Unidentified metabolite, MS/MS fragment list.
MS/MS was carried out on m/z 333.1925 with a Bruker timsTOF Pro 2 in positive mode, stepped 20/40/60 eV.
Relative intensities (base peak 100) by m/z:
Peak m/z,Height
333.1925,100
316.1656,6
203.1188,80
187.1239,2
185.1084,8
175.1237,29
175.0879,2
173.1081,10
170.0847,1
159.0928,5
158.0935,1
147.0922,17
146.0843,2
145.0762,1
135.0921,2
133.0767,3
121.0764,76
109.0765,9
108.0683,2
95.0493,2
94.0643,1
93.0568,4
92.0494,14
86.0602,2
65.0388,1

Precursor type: [M+H]+
What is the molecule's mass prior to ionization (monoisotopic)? 332.1848
Which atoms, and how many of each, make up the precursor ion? C17H25N4O3+
Peak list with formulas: 203.1188 C12H15N2O+; 175.1237 C11H15N2+; 147.0922 C9H11N2+; 121.0764 C7H9N2+; 92.0494 C6H6N+
Can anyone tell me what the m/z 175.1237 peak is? C11H15N2+
From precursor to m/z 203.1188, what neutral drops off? C5H10N2O2
Anyone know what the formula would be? C17H24N4O3
What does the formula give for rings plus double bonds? 8
Which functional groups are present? amide; aniline nitrogen; pyridine; piperidine; morpholine
Molecular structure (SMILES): Cc1ccc(N2CCC(C(=O)N3CCOCC3C(N)=O)CC2)nc1
